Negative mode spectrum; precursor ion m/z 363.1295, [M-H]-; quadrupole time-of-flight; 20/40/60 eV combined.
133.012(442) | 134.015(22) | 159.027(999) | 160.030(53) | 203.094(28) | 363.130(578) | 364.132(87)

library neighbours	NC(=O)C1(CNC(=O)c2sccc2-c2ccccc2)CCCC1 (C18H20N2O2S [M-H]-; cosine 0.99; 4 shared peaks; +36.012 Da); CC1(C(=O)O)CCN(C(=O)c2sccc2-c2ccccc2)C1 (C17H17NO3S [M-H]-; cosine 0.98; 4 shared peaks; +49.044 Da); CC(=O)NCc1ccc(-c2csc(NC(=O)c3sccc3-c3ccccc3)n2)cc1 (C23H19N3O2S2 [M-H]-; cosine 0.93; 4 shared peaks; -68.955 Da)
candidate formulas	C18H27Cl2FO2 (-1.2 ppm), C20H20N4OS (+2.7 ppm), C14H22F2N4O3S (-3.5 ppm), C19H22ClFN2O2 (+3.8 ppm), C11H20N6O8 (+6.9 ppm); 99 CHNOPSFCl formulas within 10 ppm
formula	C20H20N4OS
fragments	159.027 C10H7S-
smiles	O=C(NCC1CCCN1c1cccnn1)c1cscc1-c1ccccc1
